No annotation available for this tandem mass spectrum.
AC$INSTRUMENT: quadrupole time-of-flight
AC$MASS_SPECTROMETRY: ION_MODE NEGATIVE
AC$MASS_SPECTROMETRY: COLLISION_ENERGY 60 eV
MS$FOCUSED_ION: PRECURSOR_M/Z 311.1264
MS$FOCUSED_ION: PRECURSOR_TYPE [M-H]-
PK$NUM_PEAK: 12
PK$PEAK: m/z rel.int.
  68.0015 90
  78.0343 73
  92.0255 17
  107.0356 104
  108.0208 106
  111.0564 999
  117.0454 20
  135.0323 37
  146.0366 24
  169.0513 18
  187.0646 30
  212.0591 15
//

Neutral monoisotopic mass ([M-H]-): 311.1264 + 1.0073 = 312.1337 Da
Only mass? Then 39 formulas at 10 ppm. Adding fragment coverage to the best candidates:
C15H16N6O2 +0.6 ppm, 100%
C12H17FN6O3 -3.0 ppm, 99%
C13H21N4O3P -4.6 ppm, 99%
C14H20N2O6 +4.9 ppm, 99%
Of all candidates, C15H16N6O2 explains the product ions best (+0.6 ppm, RDBE 11).
So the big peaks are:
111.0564 C5H7N2O-, loss of C10H8N4O
108.0208 C4H2N3O-, loss of C11H13N3O
78.0343 C5H4N-, loss of C10H11N5O2
68.0015 C2N2O-, loss of C13H15N4O
Bond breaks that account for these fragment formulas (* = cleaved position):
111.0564 *c1noc(CCC)n1
108.0208 *C(=O)Nc1cnn(*)c1
78.0343 *c1ccncc1
68.0015 *c1noc(*)n1
Taken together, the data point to CCCc1nc(Cn2cc(NC(=O)c3ccncc3)cn2)no1 (C15H16N6O2).
